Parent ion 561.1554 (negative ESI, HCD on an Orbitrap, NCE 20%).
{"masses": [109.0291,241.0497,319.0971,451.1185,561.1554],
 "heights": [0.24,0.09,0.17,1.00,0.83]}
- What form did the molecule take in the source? [M-H]-
- So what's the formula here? C34H26O8
- Which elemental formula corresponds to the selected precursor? C34H25O8-
- Chemical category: Phenylpropanoids and polyketides > 2-arylbenzofuran flavonoids
- Which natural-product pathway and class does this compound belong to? Shikimates and Phenylpropanoids / Isoflavonoids
- Title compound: Albanol A
- Molecular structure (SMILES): CC1=CC2c3c(O)cc(-c4cc5ccc(O)cc5o4)cc3OC3(c4ccc(O)cc4O)Oc4cc(O)ccc4C(C1)C23
- What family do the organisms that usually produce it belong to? Moraceae
